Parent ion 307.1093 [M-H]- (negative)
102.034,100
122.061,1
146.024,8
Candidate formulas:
C11H21F4O3P (+0.4 ppm), C18H16N2O3 (+1.6 ppm), C15H23ClF2S (-3.7 ppm), C17H21ClO3 (-4.4 ppm); 24 CHNOPSFCl formulas within 5 ppm
Neutral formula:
C18H16N2O3
What's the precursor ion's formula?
C18H15N2O3-
Report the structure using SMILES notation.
N#Cc1cccc(C(=O)OCC(=O)NCCc2ccccc2)c1
Instrument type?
Orbitrap ID-X
Which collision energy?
60% (normalized)
